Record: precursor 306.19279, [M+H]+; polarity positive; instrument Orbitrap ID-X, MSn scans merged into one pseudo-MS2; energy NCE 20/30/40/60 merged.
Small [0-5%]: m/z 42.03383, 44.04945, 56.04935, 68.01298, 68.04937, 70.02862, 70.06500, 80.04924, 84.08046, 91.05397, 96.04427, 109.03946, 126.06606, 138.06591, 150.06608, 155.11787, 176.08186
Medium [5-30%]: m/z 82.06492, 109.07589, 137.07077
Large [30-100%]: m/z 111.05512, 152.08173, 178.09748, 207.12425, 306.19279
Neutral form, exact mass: 305.1852. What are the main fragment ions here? 207.12425 C10H15N4O+; 178.09748 C9H12N3O+; 152.08173 C7H10N3O+; 137.07077 C7H9N2O+; 111.05512 C5H7N2O+. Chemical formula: C15H23N5O2. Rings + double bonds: 7. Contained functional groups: amide; methoxy; tertiary amine; piperazine; pyrrolidine; pyrimidine. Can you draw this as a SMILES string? COc1cc(N2CCN(CC(=O)N3CCCC3)CC2)ncn1. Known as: 2-[4-(6-methoxypyrimidin-4-yl)piperazin-1-yl]-1-(pyrrolidin-1-yl)ethan-1-one.
